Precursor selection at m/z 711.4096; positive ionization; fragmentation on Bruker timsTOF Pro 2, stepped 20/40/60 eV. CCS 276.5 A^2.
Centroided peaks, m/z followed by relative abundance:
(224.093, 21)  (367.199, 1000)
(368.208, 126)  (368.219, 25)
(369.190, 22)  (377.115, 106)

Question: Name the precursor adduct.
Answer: [2M+Na]+
Question: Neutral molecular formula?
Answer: C20H28N2O3
